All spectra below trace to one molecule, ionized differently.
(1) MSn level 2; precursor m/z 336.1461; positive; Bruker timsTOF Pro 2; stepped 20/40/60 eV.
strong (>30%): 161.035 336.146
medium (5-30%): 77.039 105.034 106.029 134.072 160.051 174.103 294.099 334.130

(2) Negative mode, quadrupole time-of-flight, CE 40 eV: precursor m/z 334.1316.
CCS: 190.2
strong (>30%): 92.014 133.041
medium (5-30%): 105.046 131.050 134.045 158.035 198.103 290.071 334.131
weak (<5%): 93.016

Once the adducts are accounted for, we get 335.1388 from 336.1461 as [M+H]+; 335.1389 from 334.1316 as [M-H]-.
1. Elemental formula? C18H17N5O2
2. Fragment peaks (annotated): from the [M+H]+ precursor, 294.099 C15H12N5O2+, 174.103 C10H12N3+, 161.035 C8H5N2O2+, 134.072 C7H8N3+, 77.039 C6H5+
3. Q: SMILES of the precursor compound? CC(C)n1ncc2ccc(NC(=O)c3cc(-c4ccco4)[nH]n3)cc21
